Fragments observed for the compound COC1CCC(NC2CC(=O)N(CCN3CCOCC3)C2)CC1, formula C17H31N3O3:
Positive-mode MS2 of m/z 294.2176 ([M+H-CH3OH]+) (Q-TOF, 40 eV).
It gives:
68.050 112
79.055 79
81.070 147
82.065 175
85.077 76
100.076 117
110.060 999
112.075 28
114.091 64
120.081 126
127.087 76
137.108 34
148.112 67
163.124 35
165.139 179
207.149 647
Collision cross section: 173.9
